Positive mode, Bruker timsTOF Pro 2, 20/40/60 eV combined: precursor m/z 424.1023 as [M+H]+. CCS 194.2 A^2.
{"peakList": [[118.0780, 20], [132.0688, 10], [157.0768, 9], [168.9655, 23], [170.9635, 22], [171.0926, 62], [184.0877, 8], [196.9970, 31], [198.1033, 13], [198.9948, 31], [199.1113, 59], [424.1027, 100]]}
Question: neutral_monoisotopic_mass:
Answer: 423.0946
Question: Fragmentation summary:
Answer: 198.1033 C12H12N3+, 196.9970 C9H10Br+, 171.0926 C11H11N2+, 157.0768 C10H9N2+, 118.0780 C9H10+
Question: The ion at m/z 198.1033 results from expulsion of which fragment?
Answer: C10H11BrO
Question: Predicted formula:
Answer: C22H22BrN3O
Question: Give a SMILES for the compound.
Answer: CC(C)(C(=O)N1CC=C(c2ccnc3[nH]ccc23)CC1)c1cccc(Br)c1
